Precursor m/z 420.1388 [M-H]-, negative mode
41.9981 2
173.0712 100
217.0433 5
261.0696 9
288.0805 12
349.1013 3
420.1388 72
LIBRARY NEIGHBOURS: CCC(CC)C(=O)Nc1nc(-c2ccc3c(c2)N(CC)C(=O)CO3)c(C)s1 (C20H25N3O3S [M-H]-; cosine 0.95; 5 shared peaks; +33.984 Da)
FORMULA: C23H23N3O3S
FRAGMENTS: 288.0805 C14H14N3O2S-, 261.0696 C13H13N2O2S-, 217.0433 C11H9N2OS-
DIAGNOSTIC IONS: 41.9981 = cyanate
SMILES: CCN1C(=O)COc2ccc(-c3nc(NC(=O)CCc4ccccc4)sc3C)cc21
INSTRUMENT: Orbitrap ID-X
COLLISION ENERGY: NCE 20/45/60 merged
